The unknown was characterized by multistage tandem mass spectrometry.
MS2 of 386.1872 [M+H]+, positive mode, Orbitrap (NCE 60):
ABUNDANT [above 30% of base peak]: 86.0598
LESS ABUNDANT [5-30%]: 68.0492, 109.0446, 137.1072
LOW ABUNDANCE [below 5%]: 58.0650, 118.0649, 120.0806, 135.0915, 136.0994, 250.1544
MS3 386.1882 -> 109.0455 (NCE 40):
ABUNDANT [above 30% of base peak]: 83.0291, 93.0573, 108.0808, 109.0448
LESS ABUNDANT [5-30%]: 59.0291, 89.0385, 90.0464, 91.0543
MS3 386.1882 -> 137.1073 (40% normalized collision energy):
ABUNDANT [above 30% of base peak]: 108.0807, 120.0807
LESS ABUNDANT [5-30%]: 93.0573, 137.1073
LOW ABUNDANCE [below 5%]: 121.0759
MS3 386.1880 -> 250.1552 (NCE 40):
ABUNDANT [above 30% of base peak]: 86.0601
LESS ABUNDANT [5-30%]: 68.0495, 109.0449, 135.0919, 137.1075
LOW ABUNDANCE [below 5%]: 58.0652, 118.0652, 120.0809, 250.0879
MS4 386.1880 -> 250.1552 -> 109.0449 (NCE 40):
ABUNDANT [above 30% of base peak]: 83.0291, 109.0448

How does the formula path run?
C21H25FN3O3+ -(C14H19N3O3)-> C7H6F+
C21H25FN3O3+ -(C13H12FNO3)-> C8H13N2+
C21H25FN3O3+ -(C8H5FO)-> C13H20N3O2+
Q: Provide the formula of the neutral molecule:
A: C21H24FN3O3
Q: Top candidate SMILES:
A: CCc1cnccc1CNC(=O)C1CC(O)CN1C(=O)Cc1ccccc1F
